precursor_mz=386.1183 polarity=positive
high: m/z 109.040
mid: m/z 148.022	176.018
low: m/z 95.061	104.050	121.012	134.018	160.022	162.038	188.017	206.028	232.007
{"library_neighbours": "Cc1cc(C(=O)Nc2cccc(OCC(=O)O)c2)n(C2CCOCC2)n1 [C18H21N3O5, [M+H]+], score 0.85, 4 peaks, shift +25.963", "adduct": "[M+H]+", "candidate_formulas": "C12H16F5N7S (+0.6 ppm), C17H24NO5PS (-0.7 ppm), C19H19N3O4S (+3.6 ppm), C10H18F3N9S2 (+8.2 ppm); 139 CHNOPSFCl formulas within 10 ppm", "formula": "C19H19N3O4S", "precursor_ion": "C19H20N3O4S+", "rdbe": "12", "smiles": "Cc1cc(C(=O)Nc2ccc3sc(C(=O)O)cc3c2)n(C2CCOCC2)n1", "instrument": "Bruker timsTOF Pro 2", "collision_energy": "60 eV", "ccs": "200.8"}
